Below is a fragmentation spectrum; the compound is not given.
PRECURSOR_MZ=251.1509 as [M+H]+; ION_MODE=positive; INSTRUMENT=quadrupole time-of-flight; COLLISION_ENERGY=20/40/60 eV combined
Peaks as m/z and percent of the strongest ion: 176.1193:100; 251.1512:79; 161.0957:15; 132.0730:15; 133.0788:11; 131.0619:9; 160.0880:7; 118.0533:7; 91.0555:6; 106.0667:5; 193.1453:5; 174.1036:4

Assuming [M+H]+, subtracting the adduct gives 251.1509 - 1.0073 = 250.1436 Da for the neutral.
Candidates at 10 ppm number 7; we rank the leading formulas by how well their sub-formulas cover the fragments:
C12H18N4O2 +2.6 ppm, 86%
C9H19FN4O3 -2.0 ppm, 76%
C10H23N2O3P -4.0 ppm, 75%
C11H23ClN2O2 -4.7 ppm, 67%
C7H19ClN8 +6.0 ppm, 11%
The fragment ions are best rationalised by C12H18N4O2 (delta +2.6 ppm, RDBE 6).
Key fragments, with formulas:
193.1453 C10H17N4+, loss of C2H2O2
176.1193 C10H14N3+, loss of C2H5NO2
174.1036 C10H12N3+, loss of C2H7NO2
160.0880 C9H10N3+, loss of C3H9NO2
133.0788 C8H9N2+, loss of C4H10N2O2
131.0619 C8H7N2+, loss of C4H12N2O2
118.0533 C7H6N2+, loss of C5H13N2O2
Cleavage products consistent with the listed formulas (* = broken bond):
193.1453 *N1CCCC1c1ccc(N(C)C)nn1
176.1193 *CCCC(*)c1ccc(N(C)C)nn1
174.1036 *CCCC(*)c1ccc(N(C)C)nn1
160.0880 *CCC(*)c1ccc(N(C)C)nn1
The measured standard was 1-{2-[6-(dimethylamino)pyridazin-3-yl]pyrrolidin-1-yl}-2-hydroxyethan-1-one (C12H18N4O2), SMILES CN(C)c1ccc(C2CCCN2C(=O)CO)nn1.
